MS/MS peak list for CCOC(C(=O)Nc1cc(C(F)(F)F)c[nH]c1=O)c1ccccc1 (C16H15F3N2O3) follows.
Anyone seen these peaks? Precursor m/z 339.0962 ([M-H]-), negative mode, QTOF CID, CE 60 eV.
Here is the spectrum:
# Tall [30-100%]
157.0219	177.0279
# Medium [5-30%]
148.0252	176.0203
# Short [0-5%]
203.0062	117.0089	183.0012	89.0141	137.0151	89.9986
